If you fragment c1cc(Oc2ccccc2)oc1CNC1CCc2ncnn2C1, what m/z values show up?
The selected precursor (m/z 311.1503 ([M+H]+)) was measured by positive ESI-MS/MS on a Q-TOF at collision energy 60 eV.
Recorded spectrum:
77.0390[100%]
79.0182[10%]
91.0545[14%]
96.0560[4%]
103.0548[3%]
115.0552[28%]
117.0704[18%]
122.0725[3%]
127.0553[15%]
131.0496[10%]
145.0663[12%]
173.0606[12%]
CCS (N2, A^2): 163.8
